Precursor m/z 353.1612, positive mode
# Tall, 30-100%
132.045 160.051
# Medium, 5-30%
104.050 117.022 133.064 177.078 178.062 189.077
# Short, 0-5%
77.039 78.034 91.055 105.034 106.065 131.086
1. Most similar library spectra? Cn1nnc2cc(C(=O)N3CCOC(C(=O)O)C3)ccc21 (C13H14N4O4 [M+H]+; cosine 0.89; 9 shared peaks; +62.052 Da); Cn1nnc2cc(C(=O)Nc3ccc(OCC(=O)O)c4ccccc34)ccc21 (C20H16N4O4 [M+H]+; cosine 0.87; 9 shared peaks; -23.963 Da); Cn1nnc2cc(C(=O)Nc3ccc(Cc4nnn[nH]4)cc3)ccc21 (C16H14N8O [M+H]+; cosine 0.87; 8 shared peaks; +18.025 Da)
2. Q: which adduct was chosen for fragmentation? [M+H]+
3. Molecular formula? C19H20N4O3
4. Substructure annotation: carboxylic acid, amide, benzene ring
5. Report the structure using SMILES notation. CCC(CNC(=O)c1ccc2c(c1)nnn2C)(C(=O)O)c1ccccc1
6. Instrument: Bruker timsTOF Pro 2
7. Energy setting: 40 eV
8. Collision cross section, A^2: 183.7
